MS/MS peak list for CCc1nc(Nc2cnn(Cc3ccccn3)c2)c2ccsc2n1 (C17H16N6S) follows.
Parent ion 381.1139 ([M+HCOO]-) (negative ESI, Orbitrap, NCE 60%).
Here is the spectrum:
>30%: 243.0585. 5-30%: 44.9977,214.0446,216.0477,242.0509. <5%: 117.0455,130.0283,178.0444,200.0287.
